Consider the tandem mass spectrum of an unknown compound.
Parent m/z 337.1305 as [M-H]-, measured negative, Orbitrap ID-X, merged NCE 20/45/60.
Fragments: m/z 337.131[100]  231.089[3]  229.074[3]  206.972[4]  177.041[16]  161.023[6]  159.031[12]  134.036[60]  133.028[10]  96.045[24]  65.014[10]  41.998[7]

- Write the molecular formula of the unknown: C18H18N4O3
- Proposed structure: O=C(NCC1(C(O)c2ccccc2)CC1)c1c[nH]n2c(=O)ccnc12
- Compound: N-({1-[hydroxy(phenyl)methyl]cyclopropyl}methyl)-7-oxo-4H,7H-pyrazolo[1,5-a]pyrimidine-3-carboxamide
